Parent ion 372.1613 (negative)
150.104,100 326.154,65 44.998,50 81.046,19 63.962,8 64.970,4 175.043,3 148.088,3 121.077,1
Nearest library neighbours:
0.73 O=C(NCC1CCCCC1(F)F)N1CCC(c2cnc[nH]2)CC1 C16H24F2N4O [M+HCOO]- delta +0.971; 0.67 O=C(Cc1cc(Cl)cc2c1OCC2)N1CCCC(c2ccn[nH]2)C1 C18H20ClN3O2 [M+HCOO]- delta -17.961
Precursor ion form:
[M+HCOO]-
What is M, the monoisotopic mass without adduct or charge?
327.1617
Q: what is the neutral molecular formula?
C15H25N3O3S
What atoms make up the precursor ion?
C16H26N3O5S-
For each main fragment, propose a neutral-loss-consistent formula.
326.154 C15H24N3O3S-, 150.104 C8H12N3-, 81.046 C4H5N2-
What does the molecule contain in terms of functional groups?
sulfonamide, piperidine, pyrazole
Deduced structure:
O=S(=O)(CCC1CCCOC1)N1CCCC(c2ccn[nH]2)C1
Which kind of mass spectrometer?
Orbitrap ID-X, MSn scans merged into one pseudo-MS2
CE:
NCE 15/20/40/60 merged
